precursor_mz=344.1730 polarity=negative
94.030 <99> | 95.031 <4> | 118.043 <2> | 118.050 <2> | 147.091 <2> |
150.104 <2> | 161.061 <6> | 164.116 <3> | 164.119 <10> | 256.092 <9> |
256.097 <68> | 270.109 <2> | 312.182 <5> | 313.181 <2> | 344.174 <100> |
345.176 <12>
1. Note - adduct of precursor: [M-H]-
2. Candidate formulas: C16H31Cl2F2N (+0.3 ppm), C17H23N5O3 (+0.5 ppm), C15H28N3O4P (-4.2 ppm); 37 CHNOPSFCl formulas within 10 ppm
3. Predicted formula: C17H23N5O3
4. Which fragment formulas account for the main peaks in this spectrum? 312.182 C17H22N5O-, 164.119 C9H14N3-, 94.030 C5H4NO-
5. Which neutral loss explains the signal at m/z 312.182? O2
6. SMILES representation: CCN1CCOC(CNC(=O)c2cc[nH]c(=O)c2)C1c1ccnn1C
7. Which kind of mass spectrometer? Bruker timsTOF Pro 2
8. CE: 40 eV
9. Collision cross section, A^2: 189.9
